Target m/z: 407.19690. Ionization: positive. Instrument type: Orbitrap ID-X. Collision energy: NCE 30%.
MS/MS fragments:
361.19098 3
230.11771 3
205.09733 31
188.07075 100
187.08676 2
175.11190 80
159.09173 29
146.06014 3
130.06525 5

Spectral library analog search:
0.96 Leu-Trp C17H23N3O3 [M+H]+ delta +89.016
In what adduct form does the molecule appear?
[M+H]+
Which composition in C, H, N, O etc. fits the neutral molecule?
C24H26N2O4
For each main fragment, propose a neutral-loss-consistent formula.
205.09733 C11H13N2O2+, 188.07075 C11H10NO2+, 175.11190 C12H15O+, 159.09173 C10H11N2+, 130.06525 C9H8N+
Notable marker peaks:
159.09173 = tryptophan immonium, 130.06525 = indolylmethyl (quinolinium)
Superclass/class:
Organic acids and derivatives > Carboxylic acids and derivatives
Which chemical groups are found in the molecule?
carboxylic acid; amide; benzene ring; indole
Write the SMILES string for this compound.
CC1(C)CCc2cc(CC(=O)NC(Cc3c[nH]c4ccccc34)C(=O)O)ccc2O1
Compound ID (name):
N-((2,2-dimethyl-3,4-dihydro-2H-1-benzopyran-6-yl)acetyl)-L-tryptophan
